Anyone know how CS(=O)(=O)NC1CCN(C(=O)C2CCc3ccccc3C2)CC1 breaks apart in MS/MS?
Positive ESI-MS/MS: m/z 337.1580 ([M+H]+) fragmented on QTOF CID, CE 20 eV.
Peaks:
84.0812 ... 5 <C5H10N+>; 131.0859 ... 72 <C10H11+>; 159.0805 ... 6 <C11H11O+>; 179.0852 ... 100; 337.1582 ... 97 <C17H25N2O3S+>
